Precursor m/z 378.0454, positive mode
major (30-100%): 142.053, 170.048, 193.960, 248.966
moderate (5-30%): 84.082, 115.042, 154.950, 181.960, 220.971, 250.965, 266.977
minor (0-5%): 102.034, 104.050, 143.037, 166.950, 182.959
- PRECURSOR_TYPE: [M+H]+
- Monoisotopic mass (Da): 377.0375
- Suggest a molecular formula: C16H16BrN3O3
- Major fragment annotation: 248.966 C10H6BrN2O+, 220.971 C9H6BrN2+, 170.048 C10H6N2O+, 154.950 C6H4Br+, 142.053 C9H6N2+, 84.082 C5H10N+
- Please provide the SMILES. O=C(O)C1CCCCN1C(=O)c1cn(-c2ccc(Br)cc2)cn1
- MS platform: Bruker timsTOF Pro 2
- Collision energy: 60 eV
- CCS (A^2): 185.3
